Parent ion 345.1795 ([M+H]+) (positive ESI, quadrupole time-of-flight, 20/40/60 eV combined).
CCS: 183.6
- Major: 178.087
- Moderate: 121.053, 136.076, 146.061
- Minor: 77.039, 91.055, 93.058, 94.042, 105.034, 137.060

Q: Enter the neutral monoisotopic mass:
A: 344.1712
Q: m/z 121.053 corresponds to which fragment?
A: C7H7NO+
Q: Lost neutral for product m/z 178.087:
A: C7H12F3N
Q: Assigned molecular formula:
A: C17H23F3N2O2
Q: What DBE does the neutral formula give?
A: 6
Q: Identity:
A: N-[2-methoxy-5-({[4-(trifluoromethyl)cyclohexyl]amino}methyl)phenyl]acetamide
Q: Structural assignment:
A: COc1ccc(CNC2CCC(C(F)(F)F)CC2)cc1NC(C)=O
